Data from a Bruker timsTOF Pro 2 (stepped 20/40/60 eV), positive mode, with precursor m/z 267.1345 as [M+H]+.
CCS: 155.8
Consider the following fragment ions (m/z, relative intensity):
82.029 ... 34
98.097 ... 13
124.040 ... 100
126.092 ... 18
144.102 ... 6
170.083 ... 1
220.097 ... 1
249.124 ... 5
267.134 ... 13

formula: C13H18N2O4
smiles: Cc1noc(C)c1C(=O)N1CC(C(=O)O)CCC1C
name: 1-(3,5-dimethyl-1,2-oxazole-4-carbonyl)-6-methylpiperidine-3-carboxylic acid
